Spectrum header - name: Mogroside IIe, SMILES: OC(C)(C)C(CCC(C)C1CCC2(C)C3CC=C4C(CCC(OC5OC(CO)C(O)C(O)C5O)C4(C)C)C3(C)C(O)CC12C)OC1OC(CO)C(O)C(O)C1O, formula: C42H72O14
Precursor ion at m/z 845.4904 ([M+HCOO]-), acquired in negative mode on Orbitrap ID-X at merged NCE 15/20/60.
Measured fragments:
|No.|MZ|height|
|-----|-----|-----|
|1|59.013|35|
|2|71.013|50|
|3|73.029|16|
|4|85.029|31|
|5|89.024|16|
|6|101.024|42|
|7|113.024|19|
|8|799.483|100|
